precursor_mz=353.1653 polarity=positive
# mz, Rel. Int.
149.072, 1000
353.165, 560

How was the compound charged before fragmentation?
[M+H]+
What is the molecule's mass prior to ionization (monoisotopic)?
352.1569
Which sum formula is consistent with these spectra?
C16H24N4O3S
Key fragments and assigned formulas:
149.072 C8H9N2O+
Functional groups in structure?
amide; sulfonamide; pyridine
Proposed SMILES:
CN(C)c1ncccc1C(=O)N1CC(S(=O)(=O)NC2CCCC2)C1
MS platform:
Bruker timsTOF Pro 2
Collision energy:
20 eV
Collision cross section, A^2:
188.3
